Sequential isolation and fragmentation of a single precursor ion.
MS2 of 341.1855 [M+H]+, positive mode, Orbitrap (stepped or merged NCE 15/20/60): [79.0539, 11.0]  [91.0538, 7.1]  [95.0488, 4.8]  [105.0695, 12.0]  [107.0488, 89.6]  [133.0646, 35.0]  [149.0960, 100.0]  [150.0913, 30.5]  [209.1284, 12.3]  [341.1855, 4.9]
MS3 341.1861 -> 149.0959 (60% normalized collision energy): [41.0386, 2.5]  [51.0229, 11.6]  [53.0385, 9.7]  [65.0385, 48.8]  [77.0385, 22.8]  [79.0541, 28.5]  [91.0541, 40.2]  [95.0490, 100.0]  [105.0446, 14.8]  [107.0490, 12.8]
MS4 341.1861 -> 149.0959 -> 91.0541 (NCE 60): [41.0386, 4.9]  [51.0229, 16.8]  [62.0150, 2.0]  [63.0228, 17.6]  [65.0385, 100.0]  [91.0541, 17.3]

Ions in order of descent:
C20H25N2O3+ -(C10H12N2O2)-> C10H13O+ -(C3H6O)-> C7H7+
{"formula": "C20H24N2O3", "smiles": "CC(C)Oc1ccccc1CNC(=O)NC1c2ccccc2CC1O"}
